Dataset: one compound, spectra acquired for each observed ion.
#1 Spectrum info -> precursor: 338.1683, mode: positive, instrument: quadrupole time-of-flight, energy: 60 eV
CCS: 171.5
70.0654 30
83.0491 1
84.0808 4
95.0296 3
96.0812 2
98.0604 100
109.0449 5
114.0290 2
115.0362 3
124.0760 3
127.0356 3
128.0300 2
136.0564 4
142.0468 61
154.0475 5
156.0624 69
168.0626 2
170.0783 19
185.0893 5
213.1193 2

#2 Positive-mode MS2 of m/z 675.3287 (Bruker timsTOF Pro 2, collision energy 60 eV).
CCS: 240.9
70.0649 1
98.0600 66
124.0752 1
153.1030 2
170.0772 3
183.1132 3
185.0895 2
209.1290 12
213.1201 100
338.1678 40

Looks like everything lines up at 337.1610 from 338.1683 as [M+H]+, 337.1607 from 675.3287 as [2M+H]+ neutral.
{"formula": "C17H21F2N3O2", "fragments": "from the [M+H]+ precursor, 170.0783 C9H10F2N+, 156.0624 C8H8F2N+, 142.0468 C7H6F2N+, 98.0604 C5H8NO+, 70.0654 C4H8N+", "smiles": "O=C1CCCC(C(=O)N2CCCN(c3cccc(F)c3F)CC2)N1", "name": "6-[4-(2,3-difluorophenyl)-1,4-diazepane-1-carbonyl]piperidin-2-one"}
